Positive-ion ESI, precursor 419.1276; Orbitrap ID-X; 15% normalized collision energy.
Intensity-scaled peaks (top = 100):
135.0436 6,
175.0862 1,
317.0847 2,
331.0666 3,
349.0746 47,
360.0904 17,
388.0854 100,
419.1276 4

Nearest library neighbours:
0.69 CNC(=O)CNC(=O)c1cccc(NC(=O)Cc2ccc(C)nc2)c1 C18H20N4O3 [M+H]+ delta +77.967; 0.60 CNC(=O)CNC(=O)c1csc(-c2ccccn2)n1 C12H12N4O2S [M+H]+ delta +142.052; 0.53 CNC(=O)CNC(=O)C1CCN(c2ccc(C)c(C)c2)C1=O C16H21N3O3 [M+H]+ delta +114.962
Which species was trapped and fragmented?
[M+H]+
So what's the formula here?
C20H20ClFN4O3
Main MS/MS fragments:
388.0854 C19H16ClFN3O3+; 360.0904 C18H16ClFN3O2+
Which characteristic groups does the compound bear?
amide, lactam, aniline nitrogen, benzene ring, aryl fluoride, aryl chloride
Which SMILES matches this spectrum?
CNC(=O)CNC(=O)c1cccc(NC2CCN(c3ccc(Cl)c(F)c3)C2=O)c1
